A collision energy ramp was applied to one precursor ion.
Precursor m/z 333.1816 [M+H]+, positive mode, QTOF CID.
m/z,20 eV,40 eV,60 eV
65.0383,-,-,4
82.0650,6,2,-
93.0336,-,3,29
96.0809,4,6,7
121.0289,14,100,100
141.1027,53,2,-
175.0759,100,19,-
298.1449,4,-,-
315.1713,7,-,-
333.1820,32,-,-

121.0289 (C7H5O2+) becomes the base peak at high energy, while 175.0759 (C11H11O2+) holds that role at low energy.
Label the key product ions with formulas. 175.0759 C11H11O2+, 141.1027 C7H13N2O+, 121.0289 C7H5O2+, 93.0336 C6H5O+. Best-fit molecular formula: C18H24N2O4. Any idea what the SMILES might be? NC(=O)CC1(O)CCCN(C(=O)c2ccc(OC3CCC3)cc2)C1.
